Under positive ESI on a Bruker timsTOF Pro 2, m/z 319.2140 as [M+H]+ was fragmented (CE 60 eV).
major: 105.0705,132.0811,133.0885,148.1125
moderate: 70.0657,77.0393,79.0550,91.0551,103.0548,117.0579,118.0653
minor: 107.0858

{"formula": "C17H26N4O2", "smiles": "CNC(=O)C1CCCN1C(=O)NCc1ccc(C)cc1N(C)C"}
